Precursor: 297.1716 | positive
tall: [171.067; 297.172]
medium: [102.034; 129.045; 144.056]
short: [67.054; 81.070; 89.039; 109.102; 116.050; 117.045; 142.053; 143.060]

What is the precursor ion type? [M+H]+. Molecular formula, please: C17H20N4O. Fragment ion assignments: 171.067 C9H7N4+; 144.056 C8H6N3+; 129.045 C8H5N2+; 102.034 C7H4N+; 67.054 C5H7+. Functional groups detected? alcohol, nitrile, benzene ring. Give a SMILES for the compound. CC1CCC(O)(Cn2ncnc2-c2cccc(C#N)c2)CC1. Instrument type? Bruker timsTOF Pro 2. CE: stepped 20/40/60 eV. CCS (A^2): 179.9.
